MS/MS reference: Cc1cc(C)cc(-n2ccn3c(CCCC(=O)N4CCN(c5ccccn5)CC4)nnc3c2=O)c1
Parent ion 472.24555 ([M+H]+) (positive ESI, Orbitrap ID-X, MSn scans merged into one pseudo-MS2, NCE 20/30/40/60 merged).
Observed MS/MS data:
dominant, 30-100% | 281.13976 [C16H17N4O+] 309.13450 [C17H17N4O2+] 472.24484 [C26H30N7O2+]
intermediate, 5-30% | 144.08064 171.07902 [C10H9N3+] 186.10248 [C11H12N3+]
minor, 0-5% | 105.06977 [C8H9+] 132.08066 [C9H10N+] 145.08846 154.06098 253.10831 [C14H13N4O+] 254.11611
